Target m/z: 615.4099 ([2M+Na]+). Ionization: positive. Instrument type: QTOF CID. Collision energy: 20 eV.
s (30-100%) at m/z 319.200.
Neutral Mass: 296.2100
Formula: C16H28N2O3
Precursor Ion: C32H56N4NaO6+
Fragments: 319.200 C16H28N2NaO3+
